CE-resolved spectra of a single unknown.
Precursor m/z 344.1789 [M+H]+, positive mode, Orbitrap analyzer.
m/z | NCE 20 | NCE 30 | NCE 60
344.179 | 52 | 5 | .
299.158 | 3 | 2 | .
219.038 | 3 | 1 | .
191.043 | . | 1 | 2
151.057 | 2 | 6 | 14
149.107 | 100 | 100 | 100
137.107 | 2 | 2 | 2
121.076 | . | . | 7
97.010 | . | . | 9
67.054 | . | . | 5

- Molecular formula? C19H25N3OS
- Inferred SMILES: C1CCCC1(C(=O)NCc1nn(C)c2c1CCCC2)c1cccs1
